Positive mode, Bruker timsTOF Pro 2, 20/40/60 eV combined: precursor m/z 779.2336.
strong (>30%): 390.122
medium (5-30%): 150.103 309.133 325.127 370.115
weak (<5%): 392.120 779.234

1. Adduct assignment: [2M+H]+
2. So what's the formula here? C15H18F3N5O2S
3. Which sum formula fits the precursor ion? C30H37F6N10O4S2+
4. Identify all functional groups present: aniline nitrogen, sulfonamide, benzene ring, trifluoromethyl
5. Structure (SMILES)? NS(=O)(=O)c1ccc(NCc2nnc3n2CCCCC3)c(C(F)(F)F)c1
6. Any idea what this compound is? 4-[({5H,6H,7H,8H,9H-[1,2,4]triazolo[4,3-a]azepin-3-yl}methyl)amino]-3-(trifluoromethyl)benzene-1-sulfonamide
